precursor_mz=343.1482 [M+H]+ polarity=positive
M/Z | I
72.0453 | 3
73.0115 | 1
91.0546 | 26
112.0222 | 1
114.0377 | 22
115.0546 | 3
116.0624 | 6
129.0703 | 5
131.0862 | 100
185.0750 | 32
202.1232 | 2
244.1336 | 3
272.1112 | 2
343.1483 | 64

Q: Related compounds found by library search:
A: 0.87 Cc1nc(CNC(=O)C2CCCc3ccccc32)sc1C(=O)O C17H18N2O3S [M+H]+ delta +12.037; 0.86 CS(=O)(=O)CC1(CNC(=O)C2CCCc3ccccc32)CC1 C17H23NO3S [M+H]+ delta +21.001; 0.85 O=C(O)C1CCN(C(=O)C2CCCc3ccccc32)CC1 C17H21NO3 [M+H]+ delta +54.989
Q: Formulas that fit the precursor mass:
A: C19H22N2O2S (+2.1 ppm), C15H22N2O7 (-5.2 ppm), C10H21F2N6O3P (+8.3 ppm), C12H23FN2O8 (-8.5 ppm); 66 CHNOPSFCl formulas within 10 ppm
Q: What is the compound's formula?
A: C19H22N2O2S
Q: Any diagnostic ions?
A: 91.0546 = benzyl/tropylium
Q: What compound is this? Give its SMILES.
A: Cc1csc(C2CN(C(=O)C3CCCc4ccccc43)CCO2)n1
Q: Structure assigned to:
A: 2-(4-methyl-1,3-thiazol-2-yl)-4-(1,2,3,4-tetrahydronaphthalene-1-carbonyl)morpholine
Q: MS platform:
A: Bruker timsTOF Pro 2
Q: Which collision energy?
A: stepped 20/40/60 eV
Q: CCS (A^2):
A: 173.2
